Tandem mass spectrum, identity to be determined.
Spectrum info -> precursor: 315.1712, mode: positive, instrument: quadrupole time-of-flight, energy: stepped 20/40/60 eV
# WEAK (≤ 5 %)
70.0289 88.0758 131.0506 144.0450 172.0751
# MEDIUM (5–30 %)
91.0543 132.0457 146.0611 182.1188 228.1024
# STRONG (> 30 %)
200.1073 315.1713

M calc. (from [M+H-H2O]+): 315.1712 + 17.0033 = 332.1745 Da
Against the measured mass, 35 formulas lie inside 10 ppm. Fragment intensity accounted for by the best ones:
C18H24N2O4 +2.7 ppm, 100%
C12H25N6O3P +5.8 ppm, 98%
C13H24F4N2O3 +6.6 ppm, 71%
C11H21FN8O3 +7.3 ppm, 98%
Equal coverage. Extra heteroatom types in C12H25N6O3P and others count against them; C18H24N2O4 stands (+2.7 ppm, RDBE 8).
Working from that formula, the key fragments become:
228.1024 C14H14NO2+, loss of morpholine (C4H9NO)
200.1073 C13H14NO+, loss of C5H9NO2
182.1188 C10H16NO2+, loss of C8H7NO
146.0611 C9H8NO+, loss of C9H15NO2
132.0457 C8H6NO+, loss of C10H17NO2
Here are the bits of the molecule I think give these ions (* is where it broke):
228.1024 *C(=O)C1CCN(C(=O)Cc2ccccc2*)CC1
200.1073 *c1ccccc1CC(=O)N1CCC(*)CC1
182.1188 *CCC(CC*)C(=O)N1CCOCC1
Spectrum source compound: O=C(Cc1ccccc1O)N1CCC(C(=O)N2CCOCC2)CC1, C18H24N2O4.
Alternative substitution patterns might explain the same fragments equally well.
